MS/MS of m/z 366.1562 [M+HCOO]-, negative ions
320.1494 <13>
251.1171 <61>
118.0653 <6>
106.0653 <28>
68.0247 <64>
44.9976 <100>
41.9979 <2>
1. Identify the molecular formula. C18H19N5O
2. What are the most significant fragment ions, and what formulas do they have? 320.1494 C18H18N5O-; 251.1171 C16H15N2O-; 118.0653 C8H8N-; 106.0653 C7H8N-; 68.0247 C2H2N3-
3. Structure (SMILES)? Cc1cccc(NC(=O)NC(Cn2nccn2)c2ccccc2)c1
4. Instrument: Orbitrap ID-X
5. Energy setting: 15% (normalized)
